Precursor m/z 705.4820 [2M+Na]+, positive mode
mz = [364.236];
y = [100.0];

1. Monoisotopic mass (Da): 341.2467
2. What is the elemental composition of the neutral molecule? C21H31N3O
3. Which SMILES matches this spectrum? CCc1cccc(CC)c1NC(=O)c1cc(C(C)C)n(C(C)(C)C)n1
4. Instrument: Bruker timsTOF Pro 2
5. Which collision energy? 40 eV
6. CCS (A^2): 281.7
